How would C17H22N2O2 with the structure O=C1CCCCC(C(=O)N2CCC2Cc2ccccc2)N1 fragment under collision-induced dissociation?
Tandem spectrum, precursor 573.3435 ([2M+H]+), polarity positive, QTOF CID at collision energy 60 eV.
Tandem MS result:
69.0707 3
84.0813 8
91.0548 8
95.0500 2
112.0766 82
124.0764 17
129.0708 2
131.0863 100
148.1130 40
157.0979 7
169.0980 6
242.1550 2
269.1654 2
287.1759 13
Collision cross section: 239.8
